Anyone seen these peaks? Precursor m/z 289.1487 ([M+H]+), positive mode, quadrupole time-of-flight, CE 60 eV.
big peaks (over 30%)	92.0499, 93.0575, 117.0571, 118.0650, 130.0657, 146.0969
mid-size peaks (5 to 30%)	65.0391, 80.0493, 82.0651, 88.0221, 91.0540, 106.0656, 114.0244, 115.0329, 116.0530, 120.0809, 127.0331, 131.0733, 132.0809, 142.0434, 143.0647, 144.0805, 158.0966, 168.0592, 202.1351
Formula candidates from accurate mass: C11H23ClF2N2O2 (-0.7 ppm), C16H26Cl2 (+0.9 ppm), C15H20N4S (+1.9 ppm), C14H25ClN2S (-4.4 ppm), C7H19ClF2N8 (+8.7 ppm); 19 CHNOPSFCl formulas within 10 ppm. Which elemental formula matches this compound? C15H20N4S. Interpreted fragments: 146.0969 C10H12N+, 130.0657 C9H8N+, 117.0571 C8H7N+, 93.0575 C6H7N+, 92.0499 C6H6N+. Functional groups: pyridine, piperidine. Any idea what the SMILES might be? CCc1nsc(N2CCC(Cc3cccnc3)CC2)n1.
